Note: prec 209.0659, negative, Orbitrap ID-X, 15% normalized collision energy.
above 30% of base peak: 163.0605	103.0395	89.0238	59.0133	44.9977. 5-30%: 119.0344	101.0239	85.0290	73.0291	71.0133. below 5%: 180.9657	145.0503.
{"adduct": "[M+HCOO]-", "neutral_mass": "164.0685", "neutral_losses": "CH2O2 (formic acid from the adduct) to 163.0605", "diagnostic_ions": "59.0133 = acetate or sugar cross-ring ion", "formula": "C6H12O5", "smiles": "CC1OC(O)C(O)C(O)C1O", "name": "alpha-L-Rhamnose", "reported_from": "Dipsacus azureus"}
